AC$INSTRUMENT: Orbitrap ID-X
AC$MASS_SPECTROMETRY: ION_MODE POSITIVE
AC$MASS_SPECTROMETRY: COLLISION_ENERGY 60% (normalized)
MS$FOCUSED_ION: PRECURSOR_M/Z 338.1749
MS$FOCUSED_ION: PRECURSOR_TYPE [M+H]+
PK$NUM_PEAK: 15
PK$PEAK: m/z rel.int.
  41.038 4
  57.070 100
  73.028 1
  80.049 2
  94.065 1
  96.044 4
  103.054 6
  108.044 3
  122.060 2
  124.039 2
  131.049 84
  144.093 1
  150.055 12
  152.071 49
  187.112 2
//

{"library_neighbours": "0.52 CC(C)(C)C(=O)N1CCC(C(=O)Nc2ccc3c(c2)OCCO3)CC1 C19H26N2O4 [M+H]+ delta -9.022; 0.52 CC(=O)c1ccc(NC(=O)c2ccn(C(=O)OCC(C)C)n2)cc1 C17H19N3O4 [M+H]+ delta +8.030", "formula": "C21H23NO3", "fragments": "152.071 C8H10NO2+; 150.055 C8H8NO2+; 131.049 C9H7O+; 103.054 C8H7+; 57.070 C4H9+", "diagnostic_ions": "57.070 = butyl cation", "smiles": "CC(C)(C)c1ccc(C=CC(=O)Nc2ccc3c(c2)OCCO3)cc1"}
